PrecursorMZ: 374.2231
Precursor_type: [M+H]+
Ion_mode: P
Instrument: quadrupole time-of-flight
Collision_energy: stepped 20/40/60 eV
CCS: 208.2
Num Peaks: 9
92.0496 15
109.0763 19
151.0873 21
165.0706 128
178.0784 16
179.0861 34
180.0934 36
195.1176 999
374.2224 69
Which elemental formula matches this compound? C24H27N3O
Assign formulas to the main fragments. 195.1176 C15H15+, 180.0934 C14H12+, 165.0706 C13H9+
Write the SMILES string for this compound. Cc1cc(C)cc(-c2ccc(CNCCC(=O)NCc3ccccn3)cc2)c1
Which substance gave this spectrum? 3-[({3',5'-dimethyl-[1,1'-biphenyl]-4-yl}methyl)amino]-N-[(pyridin-2-yl)methyl]propanamide
